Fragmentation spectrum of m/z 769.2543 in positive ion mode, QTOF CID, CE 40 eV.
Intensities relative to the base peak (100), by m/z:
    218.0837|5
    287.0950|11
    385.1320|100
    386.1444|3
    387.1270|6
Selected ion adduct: [2M+H]+
What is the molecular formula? C21H21ClN2O3
Ion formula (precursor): C42H43Cl2N4O6+
What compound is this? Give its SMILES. O=C(Nc1cccc(C(=O)N2CCc3ccc(Cl)cc3C2)c1)C1CCCO1
